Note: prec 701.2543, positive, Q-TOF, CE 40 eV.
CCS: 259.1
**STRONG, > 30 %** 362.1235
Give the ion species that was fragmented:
[2M+Na]+
Monoisotopic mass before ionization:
339.1331
Which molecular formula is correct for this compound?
C17H17N5O3
Which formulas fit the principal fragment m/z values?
362.1235 C17H17N5NaO3+
